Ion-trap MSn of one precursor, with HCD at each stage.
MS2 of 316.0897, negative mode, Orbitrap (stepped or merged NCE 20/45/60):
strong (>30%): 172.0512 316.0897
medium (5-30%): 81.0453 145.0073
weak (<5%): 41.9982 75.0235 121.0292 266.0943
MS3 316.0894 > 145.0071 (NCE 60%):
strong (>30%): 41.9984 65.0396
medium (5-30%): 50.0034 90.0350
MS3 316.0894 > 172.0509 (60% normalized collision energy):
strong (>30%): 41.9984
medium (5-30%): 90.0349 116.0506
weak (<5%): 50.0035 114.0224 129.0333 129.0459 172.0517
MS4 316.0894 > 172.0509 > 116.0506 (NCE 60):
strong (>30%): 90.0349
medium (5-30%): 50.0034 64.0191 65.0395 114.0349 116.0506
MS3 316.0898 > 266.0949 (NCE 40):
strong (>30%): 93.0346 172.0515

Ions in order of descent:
C16H12F2N3O2- -(C7H6F2O)-> C9H6N3O- -(CN2O)-> C8H6N-
C16H12F2N3O2- -(CF2)-> C15H12N3O2-
ADDUCT	[M-H]-
FORMULA	C16H13F2N3O2
SMILES	Cc1[nH]nc2cc(NC(=O)c3cccc(OC(F)F)c3)ccc12
